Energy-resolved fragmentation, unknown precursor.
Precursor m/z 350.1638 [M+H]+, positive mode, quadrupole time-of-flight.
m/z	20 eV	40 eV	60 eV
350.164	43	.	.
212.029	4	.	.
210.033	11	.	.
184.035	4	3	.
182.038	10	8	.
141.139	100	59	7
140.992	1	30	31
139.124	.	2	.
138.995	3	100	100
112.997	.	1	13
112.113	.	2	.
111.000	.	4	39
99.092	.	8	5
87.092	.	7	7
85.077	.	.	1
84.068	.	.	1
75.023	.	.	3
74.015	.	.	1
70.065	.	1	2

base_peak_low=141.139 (C8H17N2+); base_peak_high=138.995 (C7H4ClO+)
{"fragments": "210.033 C10H9ClNO2+; 182.038 C9H9ClNO+; 141.139 C8H17N2+; 138.995 C7H4ClO+; 111.000 C6H4Cl+", "formula": "C18H24ClN3O2", "name": "4-chloro-N-[1-(4-cyclobutylpiperazin-1-yl)-1-oxopropan-2-yl]benzamide", "smiles": "CC(NC(=O)c1ccc(Cl)cc1)C(=O)N1CCN(C2CCC2)CC1"}
